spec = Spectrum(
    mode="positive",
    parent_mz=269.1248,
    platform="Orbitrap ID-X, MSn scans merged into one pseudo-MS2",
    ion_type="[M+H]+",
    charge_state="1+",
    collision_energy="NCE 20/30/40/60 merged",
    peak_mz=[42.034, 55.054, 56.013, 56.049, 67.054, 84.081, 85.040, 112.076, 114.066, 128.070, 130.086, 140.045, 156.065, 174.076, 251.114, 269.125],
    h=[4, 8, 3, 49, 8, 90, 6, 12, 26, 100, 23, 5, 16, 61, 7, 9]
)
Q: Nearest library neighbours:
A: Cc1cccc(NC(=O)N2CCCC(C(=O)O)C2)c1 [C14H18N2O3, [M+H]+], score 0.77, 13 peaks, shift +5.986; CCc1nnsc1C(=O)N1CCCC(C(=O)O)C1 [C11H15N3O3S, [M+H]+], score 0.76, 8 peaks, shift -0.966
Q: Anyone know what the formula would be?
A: C11H16N4O4
Q: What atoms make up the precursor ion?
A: C11H17N4O4+
Q: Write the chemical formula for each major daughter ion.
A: 128.070 C6H10NO2+, 84.081 C5H10N+, 56.049 C3H6N+
Q: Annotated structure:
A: Cc1noc(CNC(=O)N2CCCC(C(=O)O)C2)n1
